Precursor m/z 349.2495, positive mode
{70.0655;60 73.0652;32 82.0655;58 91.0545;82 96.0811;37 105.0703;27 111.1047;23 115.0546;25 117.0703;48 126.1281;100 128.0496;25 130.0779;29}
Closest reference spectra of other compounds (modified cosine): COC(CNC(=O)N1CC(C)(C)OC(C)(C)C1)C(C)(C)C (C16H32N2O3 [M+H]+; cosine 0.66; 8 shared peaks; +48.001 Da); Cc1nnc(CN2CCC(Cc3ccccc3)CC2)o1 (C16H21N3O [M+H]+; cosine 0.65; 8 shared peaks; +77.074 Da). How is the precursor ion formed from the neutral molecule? [M+H]+. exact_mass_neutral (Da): 348.2413. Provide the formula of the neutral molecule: C20H32N2O3. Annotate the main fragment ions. 130.0779 C10H10+; 126.1281 C8H16N+; 117.0703 C9H9+; 96.0811 C6H10N+; 91.0545 C7H7+; 82.0655 C5H8N+; 73.0652 C4H9O+; 70.0655 C4H8N+. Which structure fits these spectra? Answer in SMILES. CC(O)CC(CNC(=O)N1CC(C)(C)OC(C)(C)C1)c1ccccc1. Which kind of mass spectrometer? Bruker timsTOF Pro 2. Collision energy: 60 eV. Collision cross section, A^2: 186.7.
